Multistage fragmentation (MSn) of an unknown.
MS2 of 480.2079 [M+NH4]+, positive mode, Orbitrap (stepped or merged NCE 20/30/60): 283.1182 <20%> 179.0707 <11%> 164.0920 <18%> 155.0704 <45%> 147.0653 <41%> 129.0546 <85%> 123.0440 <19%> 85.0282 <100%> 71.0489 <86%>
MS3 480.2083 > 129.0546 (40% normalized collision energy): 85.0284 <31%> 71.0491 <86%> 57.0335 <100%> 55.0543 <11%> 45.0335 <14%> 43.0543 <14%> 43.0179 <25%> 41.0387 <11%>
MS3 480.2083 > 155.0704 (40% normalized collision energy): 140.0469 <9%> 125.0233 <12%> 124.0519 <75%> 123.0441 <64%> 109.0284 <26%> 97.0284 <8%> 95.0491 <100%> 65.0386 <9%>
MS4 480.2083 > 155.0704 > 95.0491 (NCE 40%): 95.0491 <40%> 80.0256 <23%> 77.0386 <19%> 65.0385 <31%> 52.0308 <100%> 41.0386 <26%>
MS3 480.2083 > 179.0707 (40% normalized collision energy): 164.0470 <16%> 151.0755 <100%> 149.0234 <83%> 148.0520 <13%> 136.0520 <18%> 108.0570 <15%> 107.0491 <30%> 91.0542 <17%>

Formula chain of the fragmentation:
C20H34NO12+ -(C14H25NO9)-> C6H9O3+
C20H34NO12+ -(C12H23NO9)-> C8H11O3+ -(C2H4O2)-> C6H7O+
C20H34NO12+ -(C10H23NO9)-> C10H11O3+
Which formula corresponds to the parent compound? C20H30O12. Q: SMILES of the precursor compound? COc1ccc(OC2OC(COC3OC(C)C(O)C(O)C3O)C(O)C(O)C2O)cc1OC.
